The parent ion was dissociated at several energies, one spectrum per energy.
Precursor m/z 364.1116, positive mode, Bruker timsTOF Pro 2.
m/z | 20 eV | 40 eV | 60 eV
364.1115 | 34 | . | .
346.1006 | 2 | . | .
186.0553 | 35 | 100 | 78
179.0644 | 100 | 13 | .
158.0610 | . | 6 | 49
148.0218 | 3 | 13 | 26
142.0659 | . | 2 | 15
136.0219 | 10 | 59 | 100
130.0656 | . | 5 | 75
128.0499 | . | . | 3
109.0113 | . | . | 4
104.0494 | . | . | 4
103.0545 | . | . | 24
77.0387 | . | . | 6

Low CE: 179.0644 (C9H11N2S+) most intense. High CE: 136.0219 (C7H6NS+) most intense.
ADDUCT: [M+H]+
FRAGMENTS: 186.0553 C11H8NO2+, 179.0644 C9H11N2S+, 158.0610 C10H8NO+, 148.0218 C8H6NS+, 142.0659 C10H8N+, 136.0219 C7H6NS+, 130.0656 C9H8N+
FORMULA: C20H17N3O2S
SMILES: Cc1ccc2ncc(C(=O)N(C)Cc3nc4ccccc4s3)c(O)c2c1
